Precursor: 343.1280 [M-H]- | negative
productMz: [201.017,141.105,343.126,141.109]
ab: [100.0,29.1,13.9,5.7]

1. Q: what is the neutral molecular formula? C16H19F3N2O3
2. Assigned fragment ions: 201.017 C9H4F3O2-; 141.105 C7H13N2O-
3. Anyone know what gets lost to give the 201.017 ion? C7H14N2O
4. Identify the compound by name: 6-methyl-1-{2-[4-(trifluoromethoxy)phenyl]acetyl}piperidine-3-carboxamide
5. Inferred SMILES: CC1CCC(C(N)=O)CN1C(=O)Cc1ccc(OC(F)(F)F)cc1
6. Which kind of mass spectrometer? Bruker timsTOF Pro 2
7. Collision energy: 20 eV
8. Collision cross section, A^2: 179.9
